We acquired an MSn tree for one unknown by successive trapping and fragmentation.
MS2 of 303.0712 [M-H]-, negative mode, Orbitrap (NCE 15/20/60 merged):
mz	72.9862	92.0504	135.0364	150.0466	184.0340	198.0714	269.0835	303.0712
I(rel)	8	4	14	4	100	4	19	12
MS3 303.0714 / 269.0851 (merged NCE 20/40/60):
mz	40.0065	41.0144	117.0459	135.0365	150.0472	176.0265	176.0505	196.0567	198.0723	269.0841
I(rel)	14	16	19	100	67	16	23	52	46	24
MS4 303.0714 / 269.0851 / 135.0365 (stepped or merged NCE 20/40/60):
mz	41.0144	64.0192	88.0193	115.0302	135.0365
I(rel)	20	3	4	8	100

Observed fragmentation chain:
C14H12FN4OS-, minus H2S gives C14H10FN4O-
FORMULA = C14H13FN4OS
SMILES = O=C(NNC(=S)Nc1ccc(F)cc1)Nc1ccccc1
